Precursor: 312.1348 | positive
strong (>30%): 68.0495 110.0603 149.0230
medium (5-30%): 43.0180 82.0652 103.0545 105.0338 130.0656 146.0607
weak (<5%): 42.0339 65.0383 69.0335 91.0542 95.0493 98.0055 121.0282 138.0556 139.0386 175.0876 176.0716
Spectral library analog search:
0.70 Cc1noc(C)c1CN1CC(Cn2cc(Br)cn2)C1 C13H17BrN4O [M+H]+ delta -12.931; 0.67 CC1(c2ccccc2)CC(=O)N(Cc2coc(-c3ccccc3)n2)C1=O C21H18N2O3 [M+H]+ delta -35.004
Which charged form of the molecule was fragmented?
[M+H]+
Candidate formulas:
C10H17N9OS (-0.5 ppm), C10H23ClN5O2P (-0.9 ppm), C12H20F3N3OS (-1.3 ppm), C17H17N3O3 (+1.7 ppm), C15H19F2N3S (+2.4 ppm); 17 CHNOPSFCl formulas within 5 ppm
What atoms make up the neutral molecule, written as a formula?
C17H17N3O3
Product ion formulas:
130.0656 C9H8N+, 110.0603 C6H8NO+, 82.0652 C5H8N+, 68.0495 C4H6N+, 43.0180 C2H3O+
Proposed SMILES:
Cc1noc(C)c1CC(=O)NCc1cc(-c2ccccc2)on1
Instrument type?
Orbitrap ID-X
Collision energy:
NCE 60
